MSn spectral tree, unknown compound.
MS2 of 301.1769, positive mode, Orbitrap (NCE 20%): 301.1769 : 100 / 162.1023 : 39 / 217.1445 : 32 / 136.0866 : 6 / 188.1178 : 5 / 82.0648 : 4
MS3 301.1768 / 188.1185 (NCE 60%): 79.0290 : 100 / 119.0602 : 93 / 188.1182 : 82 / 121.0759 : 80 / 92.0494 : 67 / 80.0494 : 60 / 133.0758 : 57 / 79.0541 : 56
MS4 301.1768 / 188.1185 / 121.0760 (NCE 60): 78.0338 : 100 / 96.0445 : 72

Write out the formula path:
C15H21N6O+, minus C4H7N3O gives C11H14N3+, minus C4H5N gives C7H9N2+
Q: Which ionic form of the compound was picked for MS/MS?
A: [M+H]+
Q: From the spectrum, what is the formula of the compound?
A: C15H20N6O
Q: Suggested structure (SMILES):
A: Cc1nc(CN2CCN(c3ccc(C4CC4)nn3)CC2)no1
